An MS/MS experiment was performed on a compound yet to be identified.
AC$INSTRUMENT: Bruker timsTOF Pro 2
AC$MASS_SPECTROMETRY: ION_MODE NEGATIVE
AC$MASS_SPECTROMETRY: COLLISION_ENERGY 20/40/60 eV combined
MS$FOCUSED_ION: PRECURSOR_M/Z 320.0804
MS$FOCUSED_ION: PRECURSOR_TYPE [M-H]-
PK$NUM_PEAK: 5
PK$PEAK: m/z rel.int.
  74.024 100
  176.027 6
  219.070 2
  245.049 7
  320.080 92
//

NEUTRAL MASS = 321.0880
PRECURSOR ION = C15H15ClN3O3-
FRAGMENTS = 245.049 C13H10ClN2O-, 176.027 C10H7ClN-, 74.024 C2H4NO2-
NEUTRAL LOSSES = C2H5NO2 (glycine) to 245.049
DIAGNOSTIC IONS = 74.024 = glycinate
FORMULA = C15H16ClN3O3
RDBE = 9
GROUPS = carboxylic acid, amide, benzene ring, pyrazole, aryl chloride
SMILES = O=C(O)CNC(=O)Cc1c(C)nn(-c2ccc(Cl)cc2)c1C
NAME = 2-{2-[1-(4-chlorophenyl)-3,5-dimethyl-1H-pyrazol-4-yl]acetamido}acetic acid
